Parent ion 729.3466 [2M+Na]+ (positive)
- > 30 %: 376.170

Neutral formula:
C19H25F2NO3
Which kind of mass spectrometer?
Bruker timsTOF Pro 2
Collision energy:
20 eV
